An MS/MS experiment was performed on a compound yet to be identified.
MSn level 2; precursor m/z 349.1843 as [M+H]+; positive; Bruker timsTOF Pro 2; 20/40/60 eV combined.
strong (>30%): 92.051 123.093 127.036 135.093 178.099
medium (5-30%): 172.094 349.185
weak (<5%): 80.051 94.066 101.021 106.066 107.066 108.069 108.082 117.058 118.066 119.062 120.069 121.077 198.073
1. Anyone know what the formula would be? C18H22F2N4O
2. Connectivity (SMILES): CCN(Cc1c(F)cccc1F)C(=O)NCc1cccnc1N(C)C
